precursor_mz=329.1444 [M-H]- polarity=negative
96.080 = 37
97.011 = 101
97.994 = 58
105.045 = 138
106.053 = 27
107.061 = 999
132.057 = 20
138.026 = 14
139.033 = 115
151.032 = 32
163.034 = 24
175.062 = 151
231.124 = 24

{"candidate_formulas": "C17H22N4OS (+0.7 ppm), C16H24ClFN2O2 (+1.9 ppm), C14H20F6N2 (-4.2 ppm), C16H26O5S (+4.8 ppm), C19H20F2N2O (-8.2 ppm); 45 CHNOPSFCl formulas within 10 ppm", "formula": "C17H22N4OS", "smiles": "CC(C)(C)n1nc(C2CC2)cc1C(=O)Nc1nc(C2CC2)cs1", "instrument": "Bruker timsTOF Pro 2", "collision_energy": "60 eV", "ccs": "189.8"}
